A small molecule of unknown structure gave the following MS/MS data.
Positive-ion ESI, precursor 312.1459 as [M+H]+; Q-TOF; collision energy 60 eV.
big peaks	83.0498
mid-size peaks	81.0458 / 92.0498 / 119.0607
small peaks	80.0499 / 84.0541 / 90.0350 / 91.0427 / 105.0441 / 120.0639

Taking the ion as [M+H]+, the neutral mass is 312.1459 - 1.0073 = 311.1386 Da.
28 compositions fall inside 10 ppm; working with C16H17N5O2 (+1.3 ppm; RDBE 11).
Explaining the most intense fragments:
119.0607 C7H7N2+, loss of C9H11N3O2
92.0498 C6H6N+, loss of C10H12N4O2
83.0498 C5H7O+, loss of C11H11N5O
81.0458 C4H5N2+, loss of C12H13N3O2
Identified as 3-methyl-2-{5-[(2S,3S)-3-[(1H-pyrazol-1-yl)methyl]oxolan-2-yl]-1,3,4-oxadiazol-2-yl}pyridine (C16H17N5O2); SMILES: c1(-c2nnc(C3OCCC3Cn3cccn3)o2)ncccc1C
